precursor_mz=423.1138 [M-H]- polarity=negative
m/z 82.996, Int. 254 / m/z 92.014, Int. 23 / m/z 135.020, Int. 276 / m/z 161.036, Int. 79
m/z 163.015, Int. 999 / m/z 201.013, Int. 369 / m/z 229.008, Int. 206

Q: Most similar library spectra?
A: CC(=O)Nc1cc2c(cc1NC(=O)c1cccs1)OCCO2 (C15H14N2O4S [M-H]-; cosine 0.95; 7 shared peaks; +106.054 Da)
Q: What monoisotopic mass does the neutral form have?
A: 424.1205
Q: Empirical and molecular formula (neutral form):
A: C21H20N4O4S
Q: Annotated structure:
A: C#CCCC1(CCC(=O)Nc2cc3c(cc2NC(=O)c2cccs2)OCCO3)N=N1
Q: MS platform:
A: Bruker timsTOF Pro 2
Q: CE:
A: 60 eV
Q: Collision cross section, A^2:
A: 202.5
